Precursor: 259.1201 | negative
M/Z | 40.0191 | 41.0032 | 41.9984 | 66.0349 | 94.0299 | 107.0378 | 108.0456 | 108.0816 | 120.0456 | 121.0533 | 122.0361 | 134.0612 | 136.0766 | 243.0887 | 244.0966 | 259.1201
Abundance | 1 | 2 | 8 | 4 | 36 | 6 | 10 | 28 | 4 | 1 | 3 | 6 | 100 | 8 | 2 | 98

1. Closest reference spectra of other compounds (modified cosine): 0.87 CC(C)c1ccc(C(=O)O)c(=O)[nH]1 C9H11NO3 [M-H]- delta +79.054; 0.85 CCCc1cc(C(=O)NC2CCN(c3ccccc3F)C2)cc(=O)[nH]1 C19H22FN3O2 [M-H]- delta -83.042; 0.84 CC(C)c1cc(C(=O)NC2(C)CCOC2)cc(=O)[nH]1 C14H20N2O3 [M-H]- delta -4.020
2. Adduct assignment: [M-H]-
3. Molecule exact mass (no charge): 260.1273
4. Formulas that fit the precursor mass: C13H16N4O2 (+0.2 ppm), C13H24OS2 (+2.0 ppm), C8H19F3N4S (-3.4 ppm), C8H17ClN8 (+3.5 ppm), C10H17FN4O3 (-4.2 ppm); 6 CHNOPSFCl formulas within 5 ppm
5. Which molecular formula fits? C13H16N4O2
6. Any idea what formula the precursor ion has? C13H15N4O2-
7. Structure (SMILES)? CC(C)c1cc(C(=O)Nc2ccnn2C)cc(=O)[nH]1
8. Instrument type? Orbitrap ID-X, MSn scans merged into one pseudo-MS2
9. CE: stepped or merged NCE 20/40/45/60
